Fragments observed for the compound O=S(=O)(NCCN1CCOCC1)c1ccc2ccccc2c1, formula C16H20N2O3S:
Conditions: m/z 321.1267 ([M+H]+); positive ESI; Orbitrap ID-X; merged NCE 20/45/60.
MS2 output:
short	42.0337 88.0754
medium	155.0601 70.0649 145.0646 100.0754 191.0160 84.0805 234.0583
tall	321.1264 114.0911
